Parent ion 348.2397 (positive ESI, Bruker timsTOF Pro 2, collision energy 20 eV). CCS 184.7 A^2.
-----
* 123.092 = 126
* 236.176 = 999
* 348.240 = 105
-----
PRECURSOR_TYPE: [M+H]+
Neutral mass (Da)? 347.2321
Molecular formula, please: C18H29N5O2
Precursor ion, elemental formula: C18H30N5O2+
Label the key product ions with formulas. 236.176 C13H22N3O+, 123.092 C7H11N2+
Substructure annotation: secondary amine, pyrazole
Compound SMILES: CC(CCn1cccn1)NC(c1nc(C(C)C)no1)C1CCOCC1
